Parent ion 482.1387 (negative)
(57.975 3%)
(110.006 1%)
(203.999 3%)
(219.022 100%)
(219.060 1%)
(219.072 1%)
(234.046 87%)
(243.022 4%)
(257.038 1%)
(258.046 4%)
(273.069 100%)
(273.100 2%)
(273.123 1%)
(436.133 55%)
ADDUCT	[M+HCOO]-
NEUTRAL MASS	437.1409
FORMULA	C23H23N3O4S
NEUTRAL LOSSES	CH2O2 (formic acid from the adduct) to 436.133
NAME	2-[6-(3,4-DIMETHOXYPHENYL)IMIDAZO[2,1-B][1,3]THIAZOL-3-YL]-N-(2-ETHOXYPHENYL)ACETAMIDE
SMILES	CCOc1ccccc1NC(=O)Cc1csc2nc(-c3ccc(OC)c(OC)c3)cn12
INSTRUMENT	Orbitrap ID-X
COLLISION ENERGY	stepped or merged NCE 15/20/60
